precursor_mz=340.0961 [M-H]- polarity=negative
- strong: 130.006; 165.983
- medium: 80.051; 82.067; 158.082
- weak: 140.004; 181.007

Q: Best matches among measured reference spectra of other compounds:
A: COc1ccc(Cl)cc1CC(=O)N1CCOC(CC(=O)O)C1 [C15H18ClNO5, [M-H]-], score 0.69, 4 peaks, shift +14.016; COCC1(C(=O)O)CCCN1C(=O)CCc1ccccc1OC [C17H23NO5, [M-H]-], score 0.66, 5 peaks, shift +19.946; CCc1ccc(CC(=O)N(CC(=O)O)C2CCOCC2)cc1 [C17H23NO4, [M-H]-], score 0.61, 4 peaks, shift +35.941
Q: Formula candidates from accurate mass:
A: C16H20ClNO5 (+1.1 ppm), C7H19ClF3N7OS (+6.3 ppm), C15H15N7OS (-7.3 ppm); 75 CHNOPSFCl formulas within 10 ppm
Q: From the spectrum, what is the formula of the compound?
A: C16H20ClNO5
Q: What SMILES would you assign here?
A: COCC1(C(=O)O)CCCN1C(=O)Cc1c(Cl)cccc1OC
Q: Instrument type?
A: Bruker timsTOF Pro 2
Q: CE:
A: 60 eV
Q: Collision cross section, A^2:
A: 176.1
